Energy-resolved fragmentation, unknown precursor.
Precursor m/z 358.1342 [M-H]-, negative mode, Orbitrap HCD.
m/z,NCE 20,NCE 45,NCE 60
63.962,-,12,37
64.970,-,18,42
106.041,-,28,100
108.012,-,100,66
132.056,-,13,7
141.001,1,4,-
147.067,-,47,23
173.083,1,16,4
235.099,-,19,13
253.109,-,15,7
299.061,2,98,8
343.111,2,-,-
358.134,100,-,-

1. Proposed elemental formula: C17H21N5O2S
2. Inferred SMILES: Cc1cc2c(NC(C)c3cccc(S(=O)(=O)N(C)C)c3)nccn2n1
3. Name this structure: N,N-dimethyl-3-[1-({2-methylpyrazolo[1,5-a]pyrazin-4-yl}amino)ethyl]benzene-1-sulfonamide
